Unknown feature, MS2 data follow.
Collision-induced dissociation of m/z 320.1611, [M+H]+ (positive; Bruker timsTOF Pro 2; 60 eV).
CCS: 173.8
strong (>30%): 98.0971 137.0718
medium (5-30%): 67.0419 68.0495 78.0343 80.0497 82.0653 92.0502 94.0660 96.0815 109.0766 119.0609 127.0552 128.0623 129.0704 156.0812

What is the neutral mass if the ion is [M+H]+? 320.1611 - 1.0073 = 319.1538 Da.
Mass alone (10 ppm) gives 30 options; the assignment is C16H21N3O4, error +1.9 ppm, RDBE 8.
Candidate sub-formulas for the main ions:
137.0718 C7H9N2O+, loss of C9H13NO3
119.0609 C7H7N2+, loss of C9H15NO4
109.0766 C6H9N2+, loss of C10H13NO4
98.0971 C6H12N+, loss of C10H10N2O4
96.0815 C6H10N+, loss of C10H12N2O4
92.0502 C6H6N+, loss of C10H16N2O4
82.0653 C5H8N+, loss of C11H14N2O4
80.0497 C5H6N+, loss of C11H16N2O4
78.0343 C5H4N+, loss of C11H18N2O4
Result: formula C16H21N3O4, SMILES COC1CCCCN(CC(=O)N2CCOc3ncccc32)C1=O
